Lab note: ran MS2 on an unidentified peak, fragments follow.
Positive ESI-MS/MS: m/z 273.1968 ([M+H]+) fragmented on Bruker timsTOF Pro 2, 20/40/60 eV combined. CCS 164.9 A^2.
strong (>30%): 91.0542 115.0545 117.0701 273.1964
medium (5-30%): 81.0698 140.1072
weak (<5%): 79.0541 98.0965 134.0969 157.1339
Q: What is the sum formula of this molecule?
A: C17H24N2O
Q: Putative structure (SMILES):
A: CC(=O)NC1CCC(NCC2Cc3ccccc32)CC1
